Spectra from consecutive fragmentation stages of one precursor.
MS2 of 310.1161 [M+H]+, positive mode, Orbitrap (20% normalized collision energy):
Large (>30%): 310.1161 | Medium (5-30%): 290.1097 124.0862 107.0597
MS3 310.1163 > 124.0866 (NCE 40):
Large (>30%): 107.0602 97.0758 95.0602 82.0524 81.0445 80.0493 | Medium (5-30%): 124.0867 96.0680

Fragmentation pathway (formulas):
C15H15F3N3O+ -(C9H5F3O)-> C6H10N3+
Formula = C15H14F3N3O
Smiles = O=C(Cc1cccc(C(F)(F)F)c1)N1CCc2nc[nH]c2C1
Name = 1-{1H,4H,5H,6H,7H-IMIDAZO[4,5-C]PYRIDIN-5-YL}-2-[3-(TRIFLUOROMETHYL)PHENYL]ETHAN-1-ONE
